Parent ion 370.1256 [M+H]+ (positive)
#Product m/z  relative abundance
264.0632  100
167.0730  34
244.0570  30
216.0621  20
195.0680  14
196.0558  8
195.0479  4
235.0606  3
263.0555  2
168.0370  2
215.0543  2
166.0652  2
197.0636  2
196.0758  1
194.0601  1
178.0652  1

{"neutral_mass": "369.1188", "candidate_formulas": "C18H18F3NO4 (-1.3 ppm), C21H20FNO2S (-4.2 ppm), C18H24ClNO3S (+4.8 ppm); 51 CHNOPSFCl formulas within 5 ppm", "formula": "C18H18F3NO4", "fragments": "264.0632 C14H9F3NO+, 244.0570 C14H8F2NO+, 216.0621 C13H8F2N+, 196.0558 C13H7FN+, 195.0680 C13H9NO+, 195.0479 C13H6FN+, 167.0730 C12H9N+", "class": "Benzene and substituted derivatives / Benzoic acids and derivatives", "name": "Etofenamate", "smiles": "O=C(OCCOCCO)c1ccccc1Nc1cccc(C(F)(F)F)c1", "instrument": "Orbitrap ID-X, MSn scans merged into one pseudo-MS2", "collision_energy": "stepped or merged NCE 15/20/40/60"}
